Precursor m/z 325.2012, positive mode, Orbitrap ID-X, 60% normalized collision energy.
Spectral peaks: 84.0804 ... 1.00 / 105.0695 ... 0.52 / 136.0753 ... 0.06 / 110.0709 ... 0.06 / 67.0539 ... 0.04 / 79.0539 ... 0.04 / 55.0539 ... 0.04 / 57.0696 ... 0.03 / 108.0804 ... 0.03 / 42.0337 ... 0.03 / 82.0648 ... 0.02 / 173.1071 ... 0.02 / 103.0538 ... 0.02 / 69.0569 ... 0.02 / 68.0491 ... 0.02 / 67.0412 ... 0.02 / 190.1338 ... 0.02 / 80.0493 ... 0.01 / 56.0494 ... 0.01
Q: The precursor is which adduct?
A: [M+H]+
Q: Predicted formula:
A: C19H24N4O
Q: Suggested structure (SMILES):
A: CC=Cc1cn(C2CN(C(=O)C(C)c3ccccc3)CC2C)nn1
